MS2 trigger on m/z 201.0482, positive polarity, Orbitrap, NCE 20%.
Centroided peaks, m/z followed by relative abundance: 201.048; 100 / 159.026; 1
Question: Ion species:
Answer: [M+H]+
Question: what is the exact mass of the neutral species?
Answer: 200.0408
Question: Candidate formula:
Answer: C11H8N2S
Question: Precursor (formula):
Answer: C11H9N2S+
Question: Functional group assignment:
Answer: benzene ring, thiazole
Question: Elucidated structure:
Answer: Nc1nc2c(ccc3ccccc32)s1
